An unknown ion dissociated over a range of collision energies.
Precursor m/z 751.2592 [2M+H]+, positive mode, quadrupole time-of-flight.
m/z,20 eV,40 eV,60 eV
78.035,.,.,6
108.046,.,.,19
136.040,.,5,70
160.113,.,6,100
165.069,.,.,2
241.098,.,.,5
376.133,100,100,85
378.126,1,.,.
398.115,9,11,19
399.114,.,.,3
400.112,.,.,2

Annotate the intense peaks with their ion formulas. 136.040 C7H6NO2+; 108.046 C6H6NO+
What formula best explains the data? C18H21N3O4S
What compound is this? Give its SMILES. COc1cccnc1C(=O)NCc1ccc(S(=O)(=O)N2CCCC2)cc1
